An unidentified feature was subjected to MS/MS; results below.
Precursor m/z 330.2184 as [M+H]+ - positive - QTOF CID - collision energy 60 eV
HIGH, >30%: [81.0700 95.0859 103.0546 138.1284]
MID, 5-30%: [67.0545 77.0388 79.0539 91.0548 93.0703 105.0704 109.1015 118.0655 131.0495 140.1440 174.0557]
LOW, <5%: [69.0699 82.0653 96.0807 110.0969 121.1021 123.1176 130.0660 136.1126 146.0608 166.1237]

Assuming [M+H]+, subtracting the adduct gives 330.2184 - 1.0073 = 329.2111 Da for the neutral.
Against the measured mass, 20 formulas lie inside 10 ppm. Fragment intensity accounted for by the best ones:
C12H27N9S +0.3 ppm, 87%
C19H27N3O2 +2.4 ppm, 96%
C14H25F2N7 -8.6 ppm, 87%
C24H27N -9.8 ppm, 87%
With C19H27N3O2, the peak at m/z 131.0495 becomes C9H7O+; with C24H27N it stays unassigned.
Top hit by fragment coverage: C19H27N3O2 [+2.4 ppm, RDBE 8]
Given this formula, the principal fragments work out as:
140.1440 C9H18N+, loss of C10H10N2O2
138.1284 C9H16N+, loss of C10H12N2O2
103.0546 C8H7+, loss of C11H21N3O2
95.0859 C7H11+, loss of C12H17N3O2
81.0700 C6H9+, loss of C13H19N3O2
77.0388 C6H5+, loss of C13H23N3O2; phenyl
67.0545 C5H7+, loss of C14H21N3O2
Cleaved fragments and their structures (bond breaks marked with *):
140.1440 *N1CCC2(CCCCC2)C1
138.1284 *N1CCC2(CCCCC2)C1
103.0546 *CCc1cccc(*)c1
81.0700 *C1(*)CCCCC1
The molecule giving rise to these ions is NC(=O)c1cccc(CCNC(=O)N2CCC3(CCCCC3)C2)c1 (C19H27N3O2).
